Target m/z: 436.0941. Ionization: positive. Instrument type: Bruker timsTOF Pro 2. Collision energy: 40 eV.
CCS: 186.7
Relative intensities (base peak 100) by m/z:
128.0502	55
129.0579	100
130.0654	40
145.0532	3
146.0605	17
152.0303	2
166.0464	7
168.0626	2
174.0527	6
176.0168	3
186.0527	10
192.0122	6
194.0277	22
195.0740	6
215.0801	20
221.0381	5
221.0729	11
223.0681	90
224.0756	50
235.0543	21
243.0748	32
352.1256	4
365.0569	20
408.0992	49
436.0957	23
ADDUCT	[M+H]+
NEUTRAL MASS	435.0864
CANDIDATE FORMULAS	C20H16F3N3O3S (+0.9 ppm), C18H18F5N3S2 (+1.4 ppm), C12H15F2N9O5S (-3.8 ppm), C16H19ClFN3O8 (+5.4 ppm), C16H21NO11S (+7.6 ppm); 272 CHNOPSFCl formulas within 10 ppm
FORMULA	C20H16F3N3O3S
FRAGMENTS	408.0992 C19H17F3N3O2S+, 243.0748 C11H10F3N2O+, 223.0681 C11H9F2N2O+, 215.0801 C10H10F3N2+, 130.0654 C9H8N+
NEUTRAL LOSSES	CO (carbon monoxide) to 408.0992
SMILES	O=C1NCCN(S(=O)(=O)c2cccc3ncccc23)C1c1ccc(C(F)(F)F)cc1
